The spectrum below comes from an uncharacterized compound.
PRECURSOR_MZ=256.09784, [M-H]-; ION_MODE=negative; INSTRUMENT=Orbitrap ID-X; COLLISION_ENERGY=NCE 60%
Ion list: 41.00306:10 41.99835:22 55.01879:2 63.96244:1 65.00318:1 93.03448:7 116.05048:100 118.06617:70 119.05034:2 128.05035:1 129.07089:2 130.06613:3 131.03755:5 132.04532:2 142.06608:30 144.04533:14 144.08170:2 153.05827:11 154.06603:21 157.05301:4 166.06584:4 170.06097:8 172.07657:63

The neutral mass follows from [M-H]- as 256.09784 + 1.0073 = 257.1051 Da.
How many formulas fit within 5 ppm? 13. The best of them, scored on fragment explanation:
C15H15NO3 -0.3 ppm, 100%
C6H17FN5O3P -0.7 ppm, 94%
C7H17ClFN5O2 -1.4 ppm, 78%
C9H16N5O2P +3.7 ppm, 98%
On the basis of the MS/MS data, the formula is C15H15NO3 (-0.3 ppm; 9 rings and double bonds).
Working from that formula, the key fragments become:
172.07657 C11H10NO-, loss of C4H4O2
142.06608 C10H8N-, loss of C5H6O3
118.06617 C8H8N-, loss of C7H6O3
116.05048 C8H6N-, loss of C7H8O3
41.99835 CNO-, loss of C14H14O2; cyanate
The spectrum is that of 1-{spiro[2.2]pentane-1-carbonyl}-2,3-dihydro-1H-indole-3-carboxylic acid, C15H15NO3, SMILES O=C(O)C1CN(C(=O)C2CC23CC3)c2ccccc21.
